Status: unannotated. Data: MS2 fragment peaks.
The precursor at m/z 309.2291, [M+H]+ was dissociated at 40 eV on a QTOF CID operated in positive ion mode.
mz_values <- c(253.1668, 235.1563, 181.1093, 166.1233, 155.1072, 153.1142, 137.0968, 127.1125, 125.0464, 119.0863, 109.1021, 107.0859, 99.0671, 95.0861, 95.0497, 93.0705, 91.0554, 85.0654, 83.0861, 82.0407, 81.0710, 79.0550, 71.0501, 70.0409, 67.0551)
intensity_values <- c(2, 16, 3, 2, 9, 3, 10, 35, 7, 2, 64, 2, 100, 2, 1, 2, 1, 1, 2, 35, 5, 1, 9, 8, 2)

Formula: C16H28N4O2
Smiles: CC(C)C1OCCCC1C(=O)NCc1ncnn1C(C)(C)C
